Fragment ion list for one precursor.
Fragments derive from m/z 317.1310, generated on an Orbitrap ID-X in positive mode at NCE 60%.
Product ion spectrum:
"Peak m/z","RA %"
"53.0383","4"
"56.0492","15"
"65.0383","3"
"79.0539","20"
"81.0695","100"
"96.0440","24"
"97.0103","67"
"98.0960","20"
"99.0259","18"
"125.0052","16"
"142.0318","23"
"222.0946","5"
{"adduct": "[M+H]+", "neutral_mass": "316.1245", "fragments": "142.0318 C6H8NOS+; 98.0960 C6H12N+; 97.0103 C5H5S+; 96.0440 C5H6NO+; 81.0695 C6H9+", "formula": "C17H20N2O2S", "smiles": "O=C(Cc1cccs1)NC1CCC(Oc2ccccn2)CC1"}
